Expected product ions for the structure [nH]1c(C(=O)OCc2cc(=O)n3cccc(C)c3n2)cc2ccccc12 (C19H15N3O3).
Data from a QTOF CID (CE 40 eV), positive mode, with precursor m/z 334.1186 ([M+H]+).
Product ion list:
MZ,RA
144.0452,100
116.0503,20
89.0390,10
191.0820,9
173.0717,8
